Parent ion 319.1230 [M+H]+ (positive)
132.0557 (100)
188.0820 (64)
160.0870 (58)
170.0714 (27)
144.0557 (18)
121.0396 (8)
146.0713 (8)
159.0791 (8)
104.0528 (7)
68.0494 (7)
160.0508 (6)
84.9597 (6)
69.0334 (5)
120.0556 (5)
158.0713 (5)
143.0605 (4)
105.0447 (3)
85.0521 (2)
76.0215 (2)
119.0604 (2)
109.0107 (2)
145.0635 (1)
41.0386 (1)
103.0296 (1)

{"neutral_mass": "318.1150", "formula": "C15H18N4O2S", "groups": "amide, nitrile, thioether, pyridine, morpholine", "smiles": "N#Cc1cccc(N2CCOC(C(=O)N3CCSCC3)C2)n1", "instrument": "Orbitrap ID-X", "collision_energy": "60% (normalized)"}
